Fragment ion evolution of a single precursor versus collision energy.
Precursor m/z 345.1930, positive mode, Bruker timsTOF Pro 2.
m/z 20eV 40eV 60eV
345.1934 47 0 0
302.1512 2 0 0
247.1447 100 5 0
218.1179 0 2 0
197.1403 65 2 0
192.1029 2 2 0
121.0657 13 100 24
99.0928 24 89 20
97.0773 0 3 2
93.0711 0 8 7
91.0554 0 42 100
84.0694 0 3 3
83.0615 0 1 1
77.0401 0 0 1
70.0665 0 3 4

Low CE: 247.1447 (C14H19N2O2+) most intense. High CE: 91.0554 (C7H7+) most intense.
1. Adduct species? [M+H]+
2. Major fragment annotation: 247.1447 C14H19N2O2+, 197.1403 C9H17N4O+, 121.0657 C8H9O+, 99.0928 C5H11N2+, 91.0554 C7H7+
3. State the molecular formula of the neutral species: C18H24N4O3
4. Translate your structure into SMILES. CCc1nc(CN2CCN(C(=O)Cc3ccccc3OC)CC2)no1
